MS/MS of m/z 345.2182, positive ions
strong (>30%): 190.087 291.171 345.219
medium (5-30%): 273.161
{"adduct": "[M+H]+", "formula": "C20H28N2O3", "precursor_ion": "C20H29N2O3+", "fragments": "291.171 C16H23N2O3+; 273.161 C16H21N2O2+; 190.087 C11H12NO2+", "smiles": "CC(C)NC(=O)c1ccc(C(=O)N2CCC(OCC3CC3)CC2)cc1", "instrument": "Bruker timsTOF Pro 2", "collision_energy": "20 eV", "ccs": "198.9"}
